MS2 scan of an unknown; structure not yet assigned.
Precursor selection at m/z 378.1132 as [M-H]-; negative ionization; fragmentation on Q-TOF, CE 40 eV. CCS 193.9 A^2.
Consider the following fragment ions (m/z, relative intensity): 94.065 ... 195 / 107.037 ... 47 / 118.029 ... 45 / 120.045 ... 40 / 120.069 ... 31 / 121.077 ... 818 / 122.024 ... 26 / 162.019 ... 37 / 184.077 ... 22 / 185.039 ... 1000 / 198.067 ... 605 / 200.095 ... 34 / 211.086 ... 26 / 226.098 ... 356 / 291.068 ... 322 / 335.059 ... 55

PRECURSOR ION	C17H20N3O5S-
FRAGMENTS	335.059 C14H13N3O5S-, 185.039 C7H9N2O2S-, 121.077 C7H9N2-, 120.069 C7H8N2-, 120.045 C7H6NO-, 118.029 C7H4NO-, 94.065 C6H8N-
FORMULA	C17H21N3O5S
SMILES	CC(C)Oc1c(NS(=O)(=O)c2c(C3CC3)cnn2C)cccc1C(=O)O
